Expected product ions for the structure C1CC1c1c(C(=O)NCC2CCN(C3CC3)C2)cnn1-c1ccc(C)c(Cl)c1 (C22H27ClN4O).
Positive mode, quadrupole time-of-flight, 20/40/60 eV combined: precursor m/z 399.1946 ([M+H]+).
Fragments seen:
399.1957 100
231.0692 59
259.0641 58
196.1000 27
195.0926 20
230.0614 5
216.0460 5
169.0872 4
